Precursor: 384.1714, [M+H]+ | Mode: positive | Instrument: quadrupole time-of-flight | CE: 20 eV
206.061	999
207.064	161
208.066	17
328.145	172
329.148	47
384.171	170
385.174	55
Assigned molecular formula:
C24H21N3O2
Exercise: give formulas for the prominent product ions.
328.145 C21H18N3O+; 206.061 C14H8NO+
Can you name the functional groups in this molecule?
amide, nitrile, benzene ring
Compound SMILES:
CCC(=O)Nc1ccc(NC(=O)c2ccccc2-c2ccccc2C#N)cc1C
